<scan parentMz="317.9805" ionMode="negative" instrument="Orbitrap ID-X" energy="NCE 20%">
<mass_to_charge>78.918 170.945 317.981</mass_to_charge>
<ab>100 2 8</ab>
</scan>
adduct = [M-H]-
formula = C11H14BrNO3S
smiles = c1cccc(Br)c1S(=O)(=O)NC(=O)CCCC
